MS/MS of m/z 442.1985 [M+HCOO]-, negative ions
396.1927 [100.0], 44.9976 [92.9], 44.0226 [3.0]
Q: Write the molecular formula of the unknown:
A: C22H27N3O4
Q: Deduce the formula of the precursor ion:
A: C23H28N3O6-
Q: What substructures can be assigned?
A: amide, benzene ring, piperidine
Q: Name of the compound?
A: N-[(2H-1,3-BENZODIOXOL-5-YL)METHYL]-2-[1-(3,5-DIMETHYL-1H-PYRROLE-2-CARBONYL)PIPERIDIN-4-YL]ACETAMIDE
Q: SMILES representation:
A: Cc1cc(C)c(C(=O)N2CCC(CC(=O)NCc3ccc4c(c3)OCO4)CC2)[nH]1
Q: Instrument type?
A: Orbitrap ID-X
Q: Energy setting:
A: NCE 20%
